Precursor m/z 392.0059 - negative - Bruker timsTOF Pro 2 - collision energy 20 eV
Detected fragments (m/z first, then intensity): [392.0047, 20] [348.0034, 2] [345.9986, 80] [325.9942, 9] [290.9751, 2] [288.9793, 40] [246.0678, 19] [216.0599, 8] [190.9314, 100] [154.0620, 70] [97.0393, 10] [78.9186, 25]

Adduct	[M+HCOO]-
Formula	C12H12BrF2N3O2
Smiles	CNC(=O)NC1CN(C(=O)c2cc(F)cc(Br)c2F)C1
